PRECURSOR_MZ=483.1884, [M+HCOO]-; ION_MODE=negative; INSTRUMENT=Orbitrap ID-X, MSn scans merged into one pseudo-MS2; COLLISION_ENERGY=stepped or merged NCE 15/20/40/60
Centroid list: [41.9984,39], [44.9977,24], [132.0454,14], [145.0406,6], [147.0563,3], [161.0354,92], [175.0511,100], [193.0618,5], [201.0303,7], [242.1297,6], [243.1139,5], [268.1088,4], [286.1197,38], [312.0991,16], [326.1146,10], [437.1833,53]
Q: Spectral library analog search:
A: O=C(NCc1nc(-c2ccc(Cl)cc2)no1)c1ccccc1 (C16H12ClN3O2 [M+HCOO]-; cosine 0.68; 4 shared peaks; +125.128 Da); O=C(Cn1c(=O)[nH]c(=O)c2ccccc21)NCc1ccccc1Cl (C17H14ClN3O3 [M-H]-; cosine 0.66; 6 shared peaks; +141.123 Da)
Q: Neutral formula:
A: C23H26N4O5
Q: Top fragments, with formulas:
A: 437.1833 C23H25N4O5-; 286.1197 C15H16N3O3-; 175.0511 C9H7N2O2-; 161.0354 C8H5N2O2-; 41.9984 CNO-
Q: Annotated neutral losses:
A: CH2O2 (formic acid from the adduct) to 437.1833
Q: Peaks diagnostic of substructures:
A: 41.9984 = cyanate
Q: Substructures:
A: amide; benzene ring; furan; pyrimidine
Q: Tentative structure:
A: O=C(CCn1c(=O)c2ccccc2n(CC(=O)NC2CCCC2)c1=O)NCc1ccco1
